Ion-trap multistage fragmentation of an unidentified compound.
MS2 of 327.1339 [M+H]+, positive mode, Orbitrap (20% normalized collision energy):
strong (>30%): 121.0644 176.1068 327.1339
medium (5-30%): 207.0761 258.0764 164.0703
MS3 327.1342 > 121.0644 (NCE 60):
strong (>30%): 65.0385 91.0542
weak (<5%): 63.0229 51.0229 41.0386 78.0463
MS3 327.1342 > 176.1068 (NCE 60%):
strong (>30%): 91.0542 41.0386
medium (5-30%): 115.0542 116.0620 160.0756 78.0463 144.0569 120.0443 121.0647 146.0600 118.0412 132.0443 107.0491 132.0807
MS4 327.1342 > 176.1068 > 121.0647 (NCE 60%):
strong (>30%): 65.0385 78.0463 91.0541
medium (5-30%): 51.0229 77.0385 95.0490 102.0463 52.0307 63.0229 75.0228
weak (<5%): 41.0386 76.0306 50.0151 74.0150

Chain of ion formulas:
C18H19N2O4+ -(C10H10N2O3)-> C8H9O+
C18H19N2O4+ -(C7H5NO3)-> C11H14NO+ -(C3H5N)-> C8H9O+
1. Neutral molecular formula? C18H18N2O4
2. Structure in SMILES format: C1CC1N(Cc1ccccc1OC)C(=O)c1cncc(C(=O)O)c1
